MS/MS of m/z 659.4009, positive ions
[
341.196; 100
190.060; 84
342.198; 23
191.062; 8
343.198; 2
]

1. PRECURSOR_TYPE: [2M+Na]+
2. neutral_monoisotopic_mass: 318.2056
3. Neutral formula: C17H26N4O2
4. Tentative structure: COCCn1ccc(NC(=O)N2CCCC3(CC=CCC3)C2)n1
5. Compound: N-[1-(2-methoxyethyl)-1H-pyrazol-3-yl]-2-azaspiro[5.5]undec-8-ene-2-carboxamide
6. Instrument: Bruker timsTOF Pro 2
7. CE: 60 eV
8. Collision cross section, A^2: 249.1
